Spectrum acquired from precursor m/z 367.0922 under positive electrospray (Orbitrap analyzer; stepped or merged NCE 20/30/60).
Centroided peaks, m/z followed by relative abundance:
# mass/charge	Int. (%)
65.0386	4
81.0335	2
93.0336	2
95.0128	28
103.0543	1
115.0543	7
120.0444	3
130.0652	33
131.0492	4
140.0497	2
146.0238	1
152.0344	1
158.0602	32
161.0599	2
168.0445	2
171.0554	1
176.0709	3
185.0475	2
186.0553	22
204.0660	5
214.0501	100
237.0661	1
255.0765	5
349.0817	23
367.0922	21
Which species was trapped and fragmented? [M+H]+. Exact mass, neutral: 366.0852. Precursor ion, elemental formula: C19H15N2O6+. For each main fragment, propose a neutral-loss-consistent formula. 214.0501 C12H8NO3+, 158.0602 C10H8NO+, 95.0128 C5H3O2+. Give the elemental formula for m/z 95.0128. C5H3O2+. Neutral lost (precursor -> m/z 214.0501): C7H7NO3. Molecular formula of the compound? C19H14N2O6. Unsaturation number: 14. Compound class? Anilides. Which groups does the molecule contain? carboxylic acid, amide, phenol, benzene ring, furan. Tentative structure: C(=O)(Nc1cccc(C(=O)Nc2ccc(O)c(C(=O)O)c2)c1)c1ccco1.
